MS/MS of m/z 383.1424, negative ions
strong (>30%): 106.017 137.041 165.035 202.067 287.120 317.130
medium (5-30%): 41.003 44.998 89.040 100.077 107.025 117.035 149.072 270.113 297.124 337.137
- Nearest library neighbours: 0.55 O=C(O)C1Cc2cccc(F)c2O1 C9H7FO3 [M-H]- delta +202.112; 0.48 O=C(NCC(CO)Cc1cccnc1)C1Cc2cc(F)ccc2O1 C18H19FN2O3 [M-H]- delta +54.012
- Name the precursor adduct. [M+HCOO]-
- Elemental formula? C17H20F2N2O3
- Precursor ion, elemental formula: C18H21F2N2O5-
- Assign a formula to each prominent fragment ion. 202.067 C12H9FNO-; 137.041 C8H6FO-; 106.017 C5H2N2O-
- Total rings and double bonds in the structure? 8
- Which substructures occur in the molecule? amide; lactam; benzene ring; aryl fluoride
- Best-matching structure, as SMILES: CC(C)N1C(=O)CCC1C(=O)NC1(c2c(F)cccc2F)COC1
- MS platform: Orbitrap ID-X, MSn scans merged into one pseudo-MS2
- Collision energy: NCE 15/20/40/60 merged
